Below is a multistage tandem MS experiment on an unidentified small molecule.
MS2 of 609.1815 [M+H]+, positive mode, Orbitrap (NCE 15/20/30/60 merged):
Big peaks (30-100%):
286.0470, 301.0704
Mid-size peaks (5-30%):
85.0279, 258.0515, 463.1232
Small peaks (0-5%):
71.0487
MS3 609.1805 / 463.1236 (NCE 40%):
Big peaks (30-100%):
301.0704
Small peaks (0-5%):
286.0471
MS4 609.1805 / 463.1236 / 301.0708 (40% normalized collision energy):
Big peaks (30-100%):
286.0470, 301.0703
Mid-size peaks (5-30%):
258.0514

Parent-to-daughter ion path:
C28H33O15+, minus C6H10O4 gives C22H23O11+, minus C6H10O5 gives C16H13O6+
formula: C28H32O15
np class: Shikimates and Phenylpropanoids; Flavonoids
name: diosmin
smiles: COc1ccc(-c2cc(=O)c3c(O)cc(OC4OC(COC5OC(C)C(O)C(O)C5O)C(O)C(O)C4O)cc3o2)cc1O
